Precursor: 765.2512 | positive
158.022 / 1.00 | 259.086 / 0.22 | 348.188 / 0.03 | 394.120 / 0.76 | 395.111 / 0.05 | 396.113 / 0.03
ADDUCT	[2M+Na]+
FORMULA	C19H21N3O3S
FRAGMENTS	394.120 C19H21N3NaO3S+; 158.022 C7H5NNaO2+
RDBE	11
GROUPS	amide, thioether, benzene ring, pyridine
SMILES	Cc1ccc(C(=O)N2CSCC2C(=O)Nc2ccc(C)c(C)c2)c(=O)[nH]1
INSTRUMENT	Bruker timsTOF Pro 2
COLLISION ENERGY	60 eV
CCS	266.1
